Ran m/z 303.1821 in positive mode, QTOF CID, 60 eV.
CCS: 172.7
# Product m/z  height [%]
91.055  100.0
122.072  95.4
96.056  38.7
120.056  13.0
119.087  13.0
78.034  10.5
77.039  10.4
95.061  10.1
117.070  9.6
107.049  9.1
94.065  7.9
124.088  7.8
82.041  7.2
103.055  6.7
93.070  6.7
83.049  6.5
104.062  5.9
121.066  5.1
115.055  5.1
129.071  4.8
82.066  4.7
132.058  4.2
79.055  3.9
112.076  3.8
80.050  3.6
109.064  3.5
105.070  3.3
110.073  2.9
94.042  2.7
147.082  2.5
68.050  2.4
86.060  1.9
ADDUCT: [M+H]+
CANDIDATE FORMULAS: C16H22N4O2 (+1.8 ppm), C13H23FN4O3 (-2.0 ppm), C14H27N2O3P (-3.7 ppm), C13H26ClF3N2 (+3.8 ppm), C14H21F3N4 (+9.9 ppm); 16 CHNOPSFCl formulas within 10 ppm
FORMULA: C16H22N4O2
SMILES: C(Oc1cccc(C)c1)C(O)CNC1CCc2ncnn2C1
